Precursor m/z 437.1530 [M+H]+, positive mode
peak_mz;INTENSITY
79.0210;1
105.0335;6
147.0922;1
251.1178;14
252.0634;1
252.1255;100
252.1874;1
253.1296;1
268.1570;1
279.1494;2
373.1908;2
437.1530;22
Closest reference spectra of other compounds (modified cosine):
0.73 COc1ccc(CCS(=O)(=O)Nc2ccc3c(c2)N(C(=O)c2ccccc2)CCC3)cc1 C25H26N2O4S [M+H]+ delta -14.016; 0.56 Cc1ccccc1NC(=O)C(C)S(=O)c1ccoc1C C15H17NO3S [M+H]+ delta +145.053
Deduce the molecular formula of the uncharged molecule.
C24H24N2O4S
Peak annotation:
251.1178 C16H15N2O+; 105.0335 C7H5O+
What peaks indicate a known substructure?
105.0335 = benzoyl
Best-matching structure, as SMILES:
O(CCS(=O)(=O)Nc1ccc2c(c1)CCCN2C(=O)c1ccccc1)c1ccccc1
Instrument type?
Orbitrap ID-X
Collision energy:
NCE 20
